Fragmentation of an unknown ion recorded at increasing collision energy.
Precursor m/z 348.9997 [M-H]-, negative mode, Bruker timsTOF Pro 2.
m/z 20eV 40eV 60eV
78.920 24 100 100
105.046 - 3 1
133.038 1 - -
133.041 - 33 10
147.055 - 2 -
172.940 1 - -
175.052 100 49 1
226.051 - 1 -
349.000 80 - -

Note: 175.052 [C9H7N2O2-] is the top peak at low CE, replaced by 78.920 [Br-] once the energy is high.
fragments	175.052 C9H7N2O2-, 133.041 C7H5N2O-, 78.920 Br-
formula	C15H12BrFN2O2
smiles	CC(=O)Nc1ccc(NC(=O)c2ccc(F)cc2Br)cc1
